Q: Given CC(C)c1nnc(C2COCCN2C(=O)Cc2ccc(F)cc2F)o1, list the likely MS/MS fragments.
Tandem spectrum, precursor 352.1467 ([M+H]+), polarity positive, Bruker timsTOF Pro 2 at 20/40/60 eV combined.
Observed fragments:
Intense [over 30%]: m/z 86.0602 [C4H8NO+]; 113.0712 [C5H9N2O+]; 127.0357 [C7H5F2+]; 198.1241 [C9H16N3O2+]
Moderate [5 to 30%]: m/z 352.1469 [C17H20F2N3O3+]; 240.0831 [C12H12F2NO2+]
Ion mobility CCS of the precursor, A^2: 177.5
